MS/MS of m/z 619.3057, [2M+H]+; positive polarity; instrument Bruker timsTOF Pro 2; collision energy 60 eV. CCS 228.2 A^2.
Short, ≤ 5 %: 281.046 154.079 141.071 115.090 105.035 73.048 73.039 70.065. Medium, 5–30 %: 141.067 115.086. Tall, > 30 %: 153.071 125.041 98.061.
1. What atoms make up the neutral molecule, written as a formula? C15H20FN3O3
2. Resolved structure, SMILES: c1cc(CNC(=O)NC2CC(=O)N(C)C2)cc(F)c1OCC
